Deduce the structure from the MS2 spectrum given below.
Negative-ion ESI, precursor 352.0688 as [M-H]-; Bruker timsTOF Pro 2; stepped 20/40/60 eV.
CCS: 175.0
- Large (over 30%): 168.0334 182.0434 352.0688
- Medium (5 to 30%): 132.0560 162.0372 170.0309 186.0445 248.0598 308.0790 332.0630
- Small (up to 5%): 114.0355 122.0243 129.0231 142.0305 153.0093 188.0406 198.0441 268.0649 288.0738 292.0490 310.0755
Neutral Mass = 353.0754
Precursor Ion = C13H14ClF3N3O3-
Formula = C13H15ClF3N3O3
Smiles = Cc1nn(CC(=O)N2CC(C(=O)O)C(C(F)(F)F)C2)c(C)c1Cl
